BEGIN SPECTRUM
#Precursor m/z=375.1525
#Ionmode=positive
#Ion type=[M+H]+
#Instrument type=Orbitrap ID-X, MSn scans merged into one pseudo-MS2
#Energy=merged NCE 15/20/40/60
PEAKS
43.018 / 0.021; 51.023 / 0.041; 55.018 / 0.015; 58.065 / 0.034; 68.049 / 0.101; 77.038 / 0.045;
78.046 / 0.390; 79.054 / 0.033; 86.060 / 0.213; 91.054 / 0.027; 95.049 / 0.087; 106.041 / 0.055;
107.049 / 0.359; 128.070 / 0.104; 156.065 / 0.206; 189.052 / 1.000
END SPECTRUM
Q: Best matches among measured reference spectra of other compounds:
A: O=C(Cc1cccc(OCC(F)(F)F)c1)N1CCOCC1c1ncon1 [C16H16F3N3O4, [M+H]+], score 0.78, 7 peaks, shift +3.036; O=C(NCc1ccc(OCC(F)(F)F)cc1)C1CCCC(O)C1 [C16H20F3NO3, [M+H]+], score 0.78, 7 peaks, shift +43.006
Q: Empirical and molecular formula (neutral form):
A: C17H21F3N2O4
Q: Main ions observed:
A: 189.052 C9H8F3O+; 156.065 C7H10NO3+; 107.049 C7H7O+; 86.060 C4H8NO+; 78.046 C6H6+
Q: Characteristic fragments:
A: 107.049 = hydroxybenzyl; 77.038 = phenyl
Q: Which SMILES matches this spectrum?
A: CC(=O)N1CC(O)CC1C(=O)N(C)Cc1ccc(OCC(F)(F)F)cc1
